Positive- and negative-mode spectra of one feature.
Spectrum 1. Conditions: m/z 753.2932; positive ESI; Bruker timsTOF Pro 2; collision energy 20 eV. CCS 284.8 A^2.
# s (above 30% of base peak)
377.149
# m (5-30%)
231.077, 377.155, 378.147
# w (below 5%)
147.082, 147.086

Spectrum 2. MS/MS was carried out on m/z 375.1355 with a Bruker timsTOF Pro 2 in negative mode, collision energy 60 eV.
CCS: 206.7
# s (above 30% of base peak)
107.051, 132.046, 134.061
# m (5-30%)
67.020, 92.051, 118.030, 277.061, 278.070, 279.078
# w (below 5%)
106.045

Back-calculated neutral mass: 376.1430 from 753.2932 as [2M+H]+; 376.1428 from 375.1355 as [M-H]-.
1. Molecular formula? C22H20N2O4
2. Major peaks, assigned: from the [M-H]- precursor, 279.078 C16H11N2O3-, 134.061 C8H8NO-, 132.046 C8H6NO-, 118.030 C7H4NO-, 107.051 C7H7O-
3. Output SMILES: Cc1cccc2c1OCCC2NC(=O)c1ccc(NC(=O)c2ccco2)cc1
